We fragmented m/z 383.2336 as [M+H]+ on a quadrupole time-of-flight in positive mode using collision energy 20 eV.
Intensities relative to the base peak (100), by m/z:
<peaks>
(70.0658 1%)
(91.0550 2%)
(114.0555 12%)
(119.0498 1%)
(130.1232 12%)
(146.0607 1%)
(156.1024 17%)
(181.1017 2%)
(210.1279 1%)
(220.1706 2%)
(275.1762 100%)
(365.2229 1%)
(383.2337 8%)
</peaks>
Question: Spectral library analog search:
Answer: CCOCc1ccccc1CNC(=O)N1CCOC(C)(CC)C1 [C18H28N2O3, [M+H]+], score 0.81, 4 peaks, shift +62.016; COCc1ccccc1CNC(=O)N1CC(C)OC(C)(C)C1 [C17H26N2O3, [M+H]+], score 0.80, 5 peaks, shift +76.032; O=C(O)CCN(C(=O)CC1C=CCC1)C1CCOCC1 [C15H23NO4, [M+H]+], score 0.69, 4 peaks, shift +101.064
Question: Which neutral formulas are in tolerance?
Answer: C23H30N2O3 (+1.8 ppm), C21H35O4P (-2.5 ppm), C23H33ClF2 (+6.4 ppm), C12H30N8O6 (-6.6 ppm); 47 CHNOPSFCl formulas within 10 ppm
Question: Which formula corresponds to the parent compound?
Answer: C23H30N2O3
Question: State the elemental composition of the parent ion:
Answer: C23H31N2O3+
Question: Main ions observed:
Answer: 275.1762 C16H23N2O2+, 156.1024 C8H14NO2+, 130.1232 C7H16NO+, 114.0555 C5H8NO2+
Question: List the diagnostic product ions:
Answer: 91.0550 = benzyl/tropylium
Question: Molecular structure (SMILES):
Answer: CC1CCN(C(=O)NCc2ccccc2COCc2ccccc2)CC(C)O1
